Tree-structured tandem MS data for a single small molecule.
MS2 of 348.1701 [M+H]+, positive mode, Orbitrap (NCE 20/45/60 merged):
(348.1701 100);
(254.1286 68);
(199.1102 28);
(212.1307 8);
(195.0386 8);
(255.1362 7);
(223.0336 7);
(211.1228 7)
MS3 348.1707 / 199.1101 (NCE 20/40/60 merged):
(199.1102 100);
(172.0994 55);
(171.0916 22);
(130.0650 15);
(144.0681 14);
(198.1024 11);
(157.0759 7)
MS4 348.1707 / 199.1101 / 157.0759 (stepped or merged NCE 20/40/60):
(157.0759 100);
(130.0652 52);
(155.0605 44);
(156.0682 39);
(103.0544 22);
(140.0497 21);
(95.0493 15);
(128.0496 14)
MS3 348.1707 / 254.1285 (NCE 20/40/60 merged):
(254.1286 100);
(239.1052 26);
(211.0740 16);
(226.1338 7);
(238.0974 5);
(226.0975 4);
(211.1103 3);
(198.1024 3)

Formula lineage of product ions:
C21H22N3O2+, minus C9H9O2 gives C12H13N3+, minus C2H4N gives C10H9N2+
C21H22N3O2+, minus C6H6O gives C15H16N3O+
Q: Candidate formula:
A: C21H21N3O2
Q: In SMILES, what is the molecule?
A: c1cc(NC(=O)C(C)Oc2ccccc2)cc(-c2cnc3n2CCC3)c1
